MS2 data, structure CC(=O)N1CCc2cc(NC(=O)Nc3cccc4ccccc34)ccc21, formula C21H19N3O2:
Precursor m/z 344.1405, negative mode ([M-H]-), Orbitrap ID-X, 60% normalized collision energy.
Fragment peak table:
175.087   57 = C10H11N2O-; 160.063   2 = C9H8N2O-; 142.065   100 = C10H8N-; 132.069   6 = C8H8N2-; 131.061   6 = C8H7N2-
